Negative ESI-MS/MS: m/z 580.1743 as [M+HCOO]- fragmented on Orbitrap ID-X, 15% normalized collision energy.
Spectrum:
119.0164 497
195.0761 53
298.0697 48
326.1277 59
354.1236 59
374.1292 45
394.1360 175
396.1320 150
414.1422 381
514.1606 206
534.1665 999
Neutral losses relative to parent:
CH2O2 (formic acid from the adduct) to 534.1665
Formula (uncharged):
C23H29F4N3O5S
Double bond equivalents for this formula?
9
What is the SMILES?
CCC(NC(=O)C(CS(=O)(=O)CC1CC1)NC(c1ccc(F)cc1)C(F)(F)F)C(=O)C(=O)NC1CC1
